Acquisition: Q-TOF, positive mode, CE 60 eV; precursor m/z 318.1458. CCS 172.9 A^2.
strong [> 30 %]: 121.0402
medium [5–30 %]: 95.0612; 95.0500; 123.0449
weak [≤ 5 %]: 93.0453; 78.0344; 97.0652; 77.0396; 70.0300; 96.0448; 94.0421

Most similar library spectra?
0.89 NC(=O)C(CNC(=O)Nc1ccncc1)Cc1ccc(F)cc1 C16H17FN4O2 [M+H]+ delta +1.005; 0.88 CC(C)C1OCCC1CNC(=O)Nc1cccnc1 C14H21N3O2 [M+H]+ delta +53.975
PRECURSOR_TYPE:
[M+H]+
Formula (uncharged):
C16H19N3O4
Formula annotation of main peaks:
123.0449 C7H7O2+; 121.0402 C6H5N2O+; 97.0652 C6H9O+; 95.0612 C5H7N2+; 95.0500 C6H7O+; 93.0453 C5H5N2+; 78.0344 C5H4N+
functional_groups:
methoxy; urea; pyridine; morpholine; furan
Suggested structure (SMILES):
c1cnccc1NC(=O)N1CCOCC1c1ccc(COC)o1
Compound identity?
3-[5-(methoxymethyl)furan-2-yl]-N-(pyridin-4-yl)morpholine-4-carboxamide
